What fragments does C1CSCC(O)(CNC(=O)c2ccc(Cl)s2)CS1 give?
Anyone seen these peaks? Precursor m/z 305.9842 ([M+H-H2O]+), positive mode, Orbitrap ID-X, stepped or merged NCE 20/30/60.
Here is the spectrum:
- +++ (>30%): 144.9506; 145.0136
- ++ (5-30%): 85.0103; 99.0259; 116.9823; 305.9842
- + (<5%): 61.0104; 70.0648; 84.0024; 104.9823; 111.0259
